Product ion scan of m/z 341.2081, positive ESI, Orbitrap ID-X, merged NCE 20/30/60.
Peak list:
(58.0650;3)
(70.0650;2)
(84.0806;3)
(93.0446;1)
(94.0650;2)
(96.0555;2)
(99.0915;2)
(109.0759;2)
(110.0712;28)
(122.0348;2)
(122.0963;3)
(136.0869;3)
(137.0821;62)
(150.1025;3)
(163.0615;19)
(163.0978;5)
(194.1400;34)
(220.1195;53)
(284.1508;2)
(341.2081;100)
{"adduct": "[M+H]+", "formula": "C18H24N6O", "smiles": "c1c(NC(=O)Nc2ccccc2CC)ncnc1N1CCN(C)CC1"}
